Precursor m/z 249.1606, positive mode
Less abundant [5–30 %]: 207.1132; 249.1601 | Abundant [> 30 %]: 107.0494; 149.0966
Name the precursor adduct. [M+H]+
From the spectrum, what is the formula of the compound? C14H20N2O2
Give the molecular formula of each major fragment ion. 207.1132 C11H15N2O2+, 149.0966 C10H13O+, 107.0494 C7H7O+
Write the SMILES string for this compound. C=CCNC(=O)NCc1cccc(OC(C)C)c1
Instrument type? Bruker timsTOF Pro 2
CE: 20 eV
CCS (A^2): 161.9
